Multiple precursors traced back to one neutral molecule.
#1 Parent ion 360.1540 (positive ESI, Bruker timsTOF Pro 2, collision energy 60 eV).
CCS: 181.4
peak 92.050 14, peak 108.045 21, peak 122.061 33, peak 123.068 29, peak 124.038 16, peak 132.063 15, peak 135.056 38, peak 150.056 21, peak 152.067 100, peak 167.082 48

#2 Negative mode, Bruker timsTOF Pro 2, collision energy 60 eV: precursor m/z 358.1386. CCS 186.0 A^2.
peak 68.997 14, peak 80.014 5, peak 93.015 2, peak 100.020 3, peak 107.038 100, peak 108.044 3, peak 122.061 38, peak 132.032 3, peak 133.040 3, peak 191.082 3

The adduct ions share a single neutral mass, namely 359.1467 from 360.1540 as [M+H]+, 359.1459 from 358.1386 as [M-H]-.
Suggest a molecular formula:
C16H20F3N3O3
Determine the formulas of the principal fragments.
from the [M-H]- precursor, 132.032 C7H4N2O-, 122.061 C7H8NO-, 107.038 C6H5NO-, 80.014 C4H2NO-, 68.997 CF3-
Best-matching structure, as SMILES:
COc1cc(C(=O)NC2CCC(C(F)(F)F)N(C(C)=O)C2)cc(C)n1
